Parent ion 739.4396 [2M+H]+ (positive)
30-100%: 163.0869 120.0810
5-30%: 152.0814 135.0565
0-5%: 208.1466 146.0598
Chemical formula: C20H27N5O2
Which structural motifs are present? amide; urea; benzene ring; pyrazole
In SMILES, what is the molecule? CC(C)(C)n1nc(C2CC2)cc1C(=O)NC(C)c1ccc(NC(N)=O)cc1
MS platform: Bruker timsTOF Pro 2
CE: 60 eV
CCS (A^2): 285.9
